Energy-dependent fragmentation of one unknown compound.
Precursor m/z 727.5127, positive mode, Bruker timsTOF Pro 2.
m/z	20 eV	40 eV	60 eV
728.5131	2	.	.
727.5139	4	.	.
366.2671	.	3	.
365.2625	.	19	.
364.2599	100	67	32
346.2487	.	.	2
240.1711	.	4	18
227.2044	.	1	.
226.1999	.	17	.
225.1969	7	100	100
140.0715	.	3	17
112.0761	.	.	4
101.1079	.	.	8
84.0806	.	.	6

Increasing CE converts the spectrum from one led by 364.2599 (C20H34N3O3+) to one led by 225.1969 (C13H25N2O+).
Adduct: [2M+H]+
Fragments: 364.2599 C20H34N3O3+; 240.1711 C12H22N3O2+; 225.1969 C13H25N2O+; 140.0715 C7H10NO2+
Formula: C20H33N3O3
Smiles: CC1CN(C(=O)C2CCNC(=O)CC2)CC1NC(=O)CC1CCCCC1
